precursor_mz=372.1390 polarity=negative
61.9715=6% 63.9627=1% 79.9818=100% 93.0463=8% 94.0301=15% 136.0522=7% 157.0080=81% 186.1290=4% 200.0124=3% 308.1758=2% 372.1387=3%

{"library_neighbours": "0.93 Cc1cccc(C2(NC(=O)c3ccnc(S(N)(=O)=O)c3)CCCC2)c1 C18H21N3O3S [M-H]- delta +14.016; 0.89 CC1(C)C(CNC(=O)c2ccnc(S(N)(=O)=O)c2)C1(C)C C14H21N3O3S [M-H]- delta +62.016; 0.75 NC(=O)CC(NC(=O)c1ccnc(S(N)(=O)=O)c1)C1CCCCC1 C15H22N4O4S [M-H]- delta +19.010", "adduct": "[M-H]-", "formula": "C19H23N3O3S", "fragments": "157.0080 C5H5N2O2S-, 93.0463 C5H5N2-, 79.9818 H2NO2S-", "smiles": "CC1(C)CCc2ccccc2C(NC(=O)c2ccnc(S(N)(=O)=O)c2)C1", "instrument": "Bruker timsTOF Pro 2", "collision_energy": "40 eV", "ccs": "196.0"}
